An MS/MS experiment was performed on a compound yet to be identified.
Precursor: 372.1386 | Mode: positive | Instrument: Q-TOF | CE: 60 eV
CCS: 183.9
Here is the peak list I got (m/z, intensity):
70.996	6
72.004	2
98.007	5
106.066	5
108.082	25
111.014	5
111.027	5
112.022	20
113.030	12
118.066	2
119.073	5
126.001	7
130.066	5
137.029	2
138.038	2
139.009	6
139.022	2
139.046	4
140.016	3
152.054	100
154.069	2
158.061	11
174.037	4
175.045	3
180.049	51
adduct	[M+H]+
neutral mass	371.1304
precursor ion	C19H22N3O3S+
fragments	180.049 C9H10NOS+, 158.061 C10H8NO+, 152.054 C8H10NS+, 139.009 C6H5NOS+, 126.001 C5H4NOS+, 113.030 C5H7NS+, 112.022 C5H6NS+, 108.082 C7H10N+
formula	C19H21N3O3S
rdbe	11
groups	amide, carbamate, benzene ring, thiazole
smiles	Cc1nc(CC2CC2)sc1C(=O)Nc1ccc(CN2CCOC2=O)cc1
